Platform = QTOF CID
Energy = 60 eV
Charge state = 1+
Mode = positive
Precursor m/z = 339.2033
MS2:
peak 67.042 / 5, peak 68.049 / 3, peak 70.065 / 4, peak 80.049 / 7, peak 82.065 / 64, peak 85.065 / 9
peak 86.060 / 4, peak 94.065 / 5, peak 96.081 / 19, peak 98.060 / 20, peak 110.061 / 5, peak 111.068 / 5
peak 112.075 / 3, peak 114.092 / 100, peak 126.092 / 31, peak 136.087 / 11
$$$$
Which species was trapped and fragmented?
[M+H]+
What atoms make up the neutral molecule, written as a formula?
C16H26N4O4
Q: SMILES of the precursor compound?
N(C)C(=O)C1(COC)CCCN1Cc1noc(C2CCOCC2)n1
